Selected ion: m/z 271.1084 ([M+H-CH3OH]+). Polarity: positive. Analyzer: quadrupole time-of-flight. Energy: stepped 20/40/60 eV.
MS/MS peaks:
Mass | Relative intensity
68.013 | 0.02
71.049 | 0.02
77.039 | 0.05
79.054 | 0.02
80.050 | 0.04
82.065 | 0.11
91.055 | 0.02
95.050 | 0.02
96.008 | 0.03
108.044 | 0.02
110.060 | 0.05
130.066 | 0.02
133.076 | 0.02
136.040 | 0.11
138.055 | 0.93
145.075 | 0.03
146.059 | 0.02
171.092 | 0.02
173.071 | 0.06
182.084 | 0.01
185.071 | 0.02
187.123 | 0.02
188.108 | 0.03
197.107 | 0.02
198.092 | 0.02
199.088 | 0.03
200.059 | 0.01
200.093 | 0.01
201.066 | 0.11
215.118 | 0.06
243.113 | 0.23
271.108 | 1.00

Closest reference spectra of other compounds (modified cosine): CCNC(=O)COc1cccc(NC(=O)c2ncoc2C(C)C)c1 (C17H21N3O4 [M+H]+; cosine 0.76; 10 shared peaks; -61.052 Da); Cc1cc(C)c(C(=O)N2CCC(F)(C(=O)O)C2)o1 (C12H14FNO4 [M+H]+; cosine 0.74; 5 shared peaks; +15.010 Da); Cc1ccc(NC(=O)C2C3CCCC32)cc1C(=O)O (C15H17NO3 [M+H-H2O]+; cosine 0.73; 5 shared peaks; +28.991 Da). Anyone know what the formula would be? C16H18N2O4. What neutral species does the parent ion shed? CO (carbon monoxide) to 243.113. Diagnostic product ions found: 77.039 = phenyl. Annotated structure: COC(=O)c1cc(NC(=O)c2ncoc2C(C)C)ccc1C.
